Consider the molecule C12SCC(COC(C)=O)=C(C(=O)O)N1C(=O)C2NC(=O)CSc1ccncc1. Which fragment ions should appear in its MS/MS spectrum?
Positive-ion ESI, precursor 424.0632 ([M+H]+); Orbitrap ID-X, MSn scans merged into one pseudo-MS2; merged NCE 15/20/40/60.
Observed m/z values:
major [30-100%]	292.057	152.016 [C7H6NOS+]	124.021 [C6H6NS+]	112.021 [C5H6NS+]	111.014 [C5H5NS+]
moderate [5-30%]	364.041 [C15H14N3O4S2+]	320.052 [C14H14N3O2S2+]	226.023 [C9H10N2OS2+]	193.043 [C9H9N2OS+]	181.043 [C8H9N2OS+]	141.048 [C6H9N2S+]	125.029 [C6H7NS+]	108.068	107.060	80.049 [C5H6N+]	79.042 [C5H5N+]
